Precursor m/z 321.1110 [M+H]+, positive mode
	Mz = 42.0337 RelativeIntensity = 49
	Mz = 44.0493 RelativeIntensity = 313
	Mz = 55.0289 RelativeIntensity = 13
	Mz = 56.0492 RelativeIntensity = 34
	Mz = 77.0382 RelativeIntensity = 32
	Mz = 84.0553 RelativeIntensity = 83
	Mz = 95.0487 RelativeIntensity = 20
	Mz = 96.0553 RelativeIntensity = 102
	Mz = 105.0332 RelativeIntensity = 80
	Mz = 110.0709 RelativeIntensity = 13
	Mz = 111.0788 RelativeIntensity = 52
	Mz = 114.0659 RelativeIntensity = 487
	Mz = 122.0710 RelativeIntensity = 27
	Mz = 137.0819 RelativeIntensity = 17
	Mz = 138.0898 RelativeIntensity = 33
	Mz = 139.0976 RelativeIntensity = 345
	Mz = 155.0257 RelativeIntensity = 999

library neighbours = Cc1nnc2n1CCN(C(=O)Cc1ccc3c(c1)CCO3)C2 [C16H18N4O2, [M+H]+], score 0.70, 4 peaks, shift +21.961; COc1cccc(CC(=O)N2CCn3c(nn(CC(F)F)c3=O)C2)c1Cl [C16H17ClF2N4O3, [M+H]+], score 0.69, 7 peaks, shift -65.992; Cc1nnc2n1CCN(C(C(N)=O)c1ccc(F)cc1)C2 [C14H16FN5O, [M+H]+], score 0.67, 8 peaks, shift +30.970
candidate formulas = C15H17ClN4O2 (-0.9 ppm), C12H17F5O4 (-3.1 ppm), C20H16O4 (-3.5 ppm); 36 CHNOPSFCl formulas within 5 ppm
formula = C15H17ClN4O2
smiles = COc1ccc(CC(=O)N2CCn3c(C)nnc3C2)cc1Cl
name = 2-(3-CHLORO-4-METHOXYPHENYL)-1-{3-METHYL-5H,6H,7H,8H-[1,2,4]TRIAZOLO[4,3-A]PYRAZIN-7-YL}ETHAN-1-ONE
instrument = Orbitrap ID-X
collision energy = NCE 60
